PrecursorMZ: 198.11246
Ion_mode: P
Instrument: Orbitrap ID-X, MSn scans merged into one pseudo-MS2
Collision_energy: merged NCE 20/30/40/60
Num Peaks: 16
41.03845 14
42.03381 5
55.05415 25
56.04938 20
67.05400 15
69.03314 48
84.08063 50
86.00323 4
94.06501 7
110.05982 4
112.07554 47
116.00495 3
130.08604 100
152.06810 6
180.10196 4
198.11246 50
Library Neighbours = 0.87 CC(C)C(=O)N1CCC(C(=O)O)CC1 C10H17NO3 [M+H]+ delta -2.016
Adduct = [M+H]+
Neutral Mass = 197.1052
Candidate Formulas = C10H15NO3 (0.0 ppm), C8H17F2NS (+1.0 ppm), C5H16ClN5O (+4.3 ppm)
Formula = C10H15NO3
Smiles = O=C(O)C1CCN(C(=O)C2CC2)CC1
